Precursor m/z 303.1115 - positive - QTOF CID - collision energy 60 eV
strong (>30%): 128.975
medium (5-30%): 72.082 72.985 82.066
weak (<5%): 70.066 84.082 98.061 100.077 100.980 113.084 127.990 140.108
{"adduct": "[M+H]+", "neutral_mass": "302.1033", "formula": "C13H19ClN2O4", "rdbe": "5", "groups": "amide; alcohol; tertiary amine; morpholine; furan; aryl chloride", "smiles": "CC1COCC(CO)(CNC(=O)c2coc(Cl)c2)N1C"}
